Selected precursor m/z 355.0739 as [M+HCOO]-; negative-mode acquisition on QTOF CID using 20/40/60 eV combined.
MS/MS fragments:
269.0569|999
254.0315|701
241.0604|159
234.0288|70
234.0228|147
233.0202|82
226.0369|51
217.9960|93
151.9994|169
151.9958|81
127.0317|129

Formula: C12H14F4N2OS
Fragments: 269.0569 C12H11F2N2OS-; 127.0317 C5H4FN2O-
Groups: amide, aniline nitrogen, thioether, benzene ring, trifluoromethyl, aryl fluoride
Smiles: CSc1ccc(NCC(=O)N(C)CC(F)(F)F)cc1F
